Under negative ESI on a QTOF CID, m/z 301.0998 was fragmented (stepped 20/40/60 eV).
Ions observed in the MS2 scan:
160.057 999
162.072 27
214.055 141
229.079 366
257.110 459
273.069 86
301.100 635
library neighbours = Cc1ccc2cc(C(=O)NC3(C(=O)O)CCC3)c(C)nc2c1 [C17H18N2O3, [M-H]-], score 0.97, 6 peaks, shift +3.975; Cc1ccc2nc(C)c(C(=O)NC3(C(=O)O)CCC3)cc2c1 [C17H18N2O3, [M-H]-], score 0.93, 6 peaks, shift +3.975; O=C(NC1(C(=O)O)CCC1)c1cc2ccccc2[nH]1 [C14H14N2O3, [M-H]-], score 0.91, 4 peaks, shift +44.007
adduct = [M-H]-
candidate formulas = C18H19ClO2 (-0.9 ppm), C10H23ClN2O4S (+1.2 ppm), C16H15FN2O3 (+1.3 ppm); 51 CHNOPSFCl formulas within 10 ppm
formula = C16H15FN2O3
smiles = Fc1ccc2cc(C(=O)NC3(C(=O)O)CCC3)c(C)nc2c1
name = 1-(7-fluoro-2-methylquinoline-3-amido)cyclobutane-1-carboxylic acid
